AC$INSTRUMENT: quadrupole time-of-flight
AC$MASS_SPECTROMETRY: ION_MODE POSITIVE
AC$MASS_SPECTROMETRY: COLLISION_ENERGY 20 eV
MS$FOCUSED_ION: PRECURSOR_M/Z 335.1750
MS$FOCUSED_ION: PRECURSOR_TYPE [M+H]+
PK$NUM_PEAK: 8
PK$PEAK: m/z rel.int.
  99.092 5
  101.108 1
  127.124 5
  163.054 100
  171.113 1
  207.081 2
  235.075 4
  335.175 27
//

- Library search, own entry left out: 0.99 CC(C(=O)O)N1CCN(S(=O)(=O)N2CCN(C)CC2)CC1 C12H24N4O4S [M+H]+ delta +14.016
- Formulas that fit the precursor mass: C13H26N4O4S (+0.7 ppm), C13H24ClFN6O (-2.1 ppm), C19H27O3P (-6.2 ppm), C11H25F3N4O2S (+8.1 ppm), C16H28FO4P (-9.6 ppm); 37 CHNOPSFCl formulas within 10 ppm
- Formula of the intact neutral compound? C13H26N4O4S
- Parent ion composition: C13H27N4O4S+
- Which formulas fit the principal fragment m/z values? 235.075 C8H15N2O4S+; 127.124 C7H15N2+; 99.092 C5H11N2+
- Unsaturation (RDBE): 3
- Connectivity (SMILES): CCC(C(=O)O)N1CCN(S(=O)(=O)N2CCN(C)CC2)CC1
